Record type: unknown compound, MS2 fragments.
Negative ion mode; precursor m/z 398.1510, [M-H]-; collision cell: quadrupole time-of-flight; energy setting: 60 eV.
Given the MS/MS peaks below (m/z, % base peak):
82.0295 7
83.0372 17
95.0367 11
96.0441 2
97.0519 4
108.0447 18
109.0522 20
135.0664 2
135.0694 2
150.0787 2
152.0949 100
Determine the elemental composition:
C19H22ClN7O
Enter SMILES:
Cc1nn(-c2ccc(Cl)cc2)c(C)c1CC(=O)N1CCN(c2nc[nH]n2)CC1
